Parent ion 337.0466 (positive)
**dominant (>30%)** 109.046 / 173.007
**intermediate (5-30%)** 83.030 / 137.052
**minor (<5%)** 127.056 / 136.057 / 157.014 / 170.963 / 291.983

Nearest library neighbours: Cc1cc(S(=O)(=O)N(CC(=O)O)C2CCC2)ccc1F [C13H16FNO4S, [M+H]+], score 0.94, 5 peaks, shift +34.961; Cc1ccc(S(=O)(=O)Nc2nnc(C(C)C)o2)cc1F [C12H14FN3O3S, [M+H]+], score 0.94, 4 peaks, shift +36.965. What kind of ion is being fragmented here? [M+H]+. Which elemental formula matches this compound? C12H11F3N2O4S. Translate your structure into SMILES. Cc1cc(S(=O)(=O)Nc2c(OC(F)F)noc2C)ccc1F. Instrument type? Bruker timsTOF Pro 2. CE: 20/40/60 eV combined. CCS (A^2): 166.9.
